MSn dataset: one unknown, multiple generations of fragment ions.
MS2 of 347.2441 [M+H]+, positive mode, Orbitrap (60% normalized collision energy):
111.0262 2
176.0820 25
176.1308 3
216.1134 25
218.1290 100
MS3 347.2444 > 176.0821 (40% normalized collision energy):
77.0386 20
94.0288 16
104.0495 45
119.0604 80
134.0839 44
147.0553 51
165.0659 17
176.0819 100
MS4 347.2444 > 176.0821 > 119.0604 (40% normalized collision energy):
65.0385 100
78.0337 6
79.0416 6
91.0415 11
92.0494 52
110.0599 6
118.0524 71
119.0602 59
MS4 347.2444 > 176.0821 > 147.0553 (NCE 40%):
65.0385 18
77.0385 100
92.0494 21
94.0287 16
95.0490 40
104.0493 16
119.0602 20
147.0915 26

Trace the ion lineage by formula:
C19H31N4O2+ -(C10H21NO)-> C9H10N3O+ -(C2H3NO)-> C7H7N2+
C19H31N4O2+ -(C10H21NO)-> C9H10N3O+ -(CH3N)-> C8H7N2O+
Formula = C19H30N4O2
Smiles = CCC1(C)CN(C(=O)NCc2cc(C)nc(N3CCCC3)c2)CCO1
